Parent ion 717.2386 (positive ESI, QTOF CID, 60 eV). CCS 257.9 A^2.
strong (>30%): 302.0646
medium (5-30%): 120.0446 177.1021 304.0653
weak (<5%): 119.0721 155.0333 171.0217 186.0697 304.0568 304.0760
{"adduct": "[2M+H]+", "neutral_mass": "358.1151", "formula": "C19H19FN2O2S", "fragments": "302.0646 C16H13FNO2S+, 177.1021 C10H13N2O+, 120.0446 C7H6NO+", "rdbe": "11", "smiles": "O=C(CCSc1ccccc1F)Nc1cccc(C(=O)NC2CC2)c1", "name": "N-cyclopropyl-3-{3-[(2-fluorophenyl)sulfanyl]propanamido}benzamide"}
